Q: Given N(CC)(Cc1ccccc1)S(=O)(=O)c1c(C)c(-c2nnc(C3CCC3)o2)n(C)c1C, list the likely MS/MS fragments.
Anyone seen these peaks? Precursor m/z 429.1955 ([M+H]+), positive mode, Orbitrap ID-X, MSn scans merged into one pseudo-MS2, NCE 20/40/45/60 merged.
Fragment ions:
strong (>30%): 91.0541 [C7H7+] 429.1952 [C22H29N4O3S+]
medium (5-30%): 56.0494 [C3H6N+] 65.0385 136.0757 150.0548 152.0705 198.0219 202.0974 [C11H12N3O+] 203.1053 [C11H13N3O+] 218.0925 230.1290 [C13H16N3O+] 231.1368 246.1238 264.0801 [C12H14N3O2S+] 276.0805 333.1268
weak (<5%): 195.0223 293.1528 294.0911
